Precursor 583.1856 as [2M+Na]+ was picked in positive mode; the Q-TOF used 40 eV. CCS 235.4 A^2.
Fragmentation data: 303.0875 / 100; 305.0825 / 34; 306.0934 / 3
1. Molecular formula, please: C14H17ClN2O2
